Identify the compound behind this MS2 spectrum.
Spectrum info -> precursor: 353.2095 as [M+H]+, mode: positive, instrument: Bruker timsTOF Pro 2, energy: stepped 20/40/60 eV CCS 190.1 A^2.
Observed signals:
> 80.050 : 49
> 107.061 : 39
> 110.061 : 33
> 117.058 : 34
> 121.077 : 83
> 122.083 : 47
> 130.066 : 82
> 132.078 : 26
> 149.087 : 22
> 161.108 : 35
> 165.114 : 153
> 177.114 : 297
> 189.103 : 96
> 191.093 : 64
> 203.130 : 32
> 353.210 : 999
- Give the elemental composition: C19H24N6O
- Identify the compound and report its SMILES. CN1C(=O)CC(CNc2cc(N3CCCC3)ncn2)C1c1ccncc1
